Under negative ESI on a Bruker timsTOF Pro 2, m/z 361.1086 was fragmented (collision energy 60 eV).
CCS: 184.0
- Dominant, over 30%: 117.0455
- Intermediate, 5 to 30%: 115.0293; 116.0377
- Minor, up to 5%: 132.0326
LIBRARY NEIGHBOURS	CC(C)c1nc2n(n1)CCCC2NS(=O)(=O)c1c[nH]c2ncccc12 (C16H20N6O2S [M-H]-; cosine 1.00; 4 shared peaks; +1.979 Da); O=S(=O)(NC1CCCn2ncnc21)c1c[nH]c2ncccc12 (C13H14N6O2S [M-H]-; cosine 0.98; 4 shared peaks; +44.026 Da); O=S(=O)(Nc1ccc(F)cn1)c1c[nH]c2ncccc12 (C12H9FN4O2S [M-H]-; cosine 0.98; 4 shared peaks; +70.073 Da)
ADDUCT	[M-H]-
FORMULA	C15H18N6O3S
FRAGMENTS	117.0455 C7H5N2-, 116.0377 C7H4N2-, 115.0293 C7H3N2-
RDBE	10
GROUPS	methoxy; sulfonamide; pyridine
SMILES	O(C)Cc1nc2n(n1)CCCC2NS(=O)(=O)c1c[nH]c2ncccc12
NAME	N-[2-(methoxymethyl)-5H,6H,7H,8H-[1,2,4]triazolo[1,5-a]pyridin-8-yl]-1H-pyrrolo[2,3-b]pyridine-3-sulfonamide
